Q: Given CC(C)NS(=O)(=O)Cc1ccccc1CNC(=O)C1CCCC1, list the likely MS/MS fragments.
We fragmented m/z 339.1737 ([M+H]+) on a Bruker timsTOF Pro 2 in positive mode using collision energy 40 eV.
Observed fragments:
low abundance [below 5%]: m/z 91.0558 [C7H7+], 69.0714 [C5H9+], 166.0323 [C8H8NOS+]
less abundant [5-30%]: m/z 118.0660 [C8H8N+], 93.0709 [C7H9+]
abundant [above 30% of base peak]: m/z 120.0816 [C8H10N+]
